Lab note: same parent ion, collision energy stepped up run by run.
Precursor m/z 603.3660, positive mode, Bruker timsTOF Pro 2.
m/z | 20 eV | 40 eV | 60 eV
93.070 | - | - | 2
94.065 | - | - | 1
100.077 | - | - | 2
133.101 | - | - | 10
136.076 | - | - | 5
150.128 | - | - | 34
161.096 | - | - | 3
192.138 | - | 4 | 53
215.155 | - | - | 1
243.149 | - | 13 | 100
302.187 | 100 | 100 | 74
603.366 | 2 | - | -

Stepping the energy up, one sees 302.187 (C17H24N3O2+) lose its lead to 243.149 (C15H19N2O+).
{"adduct": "[2M+H]+", "fragments": "302.187 C17H24N3O2+; 243.149 C15H19N2O+; 192.138 C12H18NO+; 150.128 C10H16N+; 133.101 C10H13+", "formula": "C17H23N3O2", "smiles": "CC(=O)NC12CC3CC(C1)CC(c1nc(C4CC4)no1)(C3)C2"}
